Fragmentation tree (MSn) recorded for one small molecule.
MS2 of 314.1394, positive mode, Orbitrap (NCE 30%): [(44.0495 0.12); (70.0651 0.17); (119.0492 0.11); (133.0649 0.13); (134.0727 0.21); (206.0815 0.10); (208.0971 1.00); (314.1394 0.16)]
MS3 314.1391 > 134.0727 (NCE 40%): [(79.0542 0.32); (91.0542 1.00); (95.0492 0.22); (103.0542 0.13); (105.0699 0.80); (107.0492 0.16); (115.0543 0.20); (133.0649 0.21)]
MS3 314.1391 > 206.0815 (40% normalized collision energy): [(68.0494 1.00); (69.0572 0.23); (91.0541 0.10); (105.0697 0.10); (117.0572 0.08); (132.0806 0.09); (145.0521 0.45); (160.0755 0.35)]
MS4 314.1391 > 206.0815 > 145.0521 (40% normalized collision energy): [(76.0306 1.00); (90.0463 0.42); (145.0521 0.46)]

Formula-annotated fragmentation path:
C18H20NO4+ -(C9H10NO3)-> C9H10O+
C18H20NO4+ -(C7H8O)-> C11H12NO3+ -(C2H5O2)-> C9H7NO+
{"adduct": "[M+H]+", "formula": "C18H19NO4", "smiles": "O=C(O)c1cccc(OCCN2CCOc3ccccc3C2)c1"}
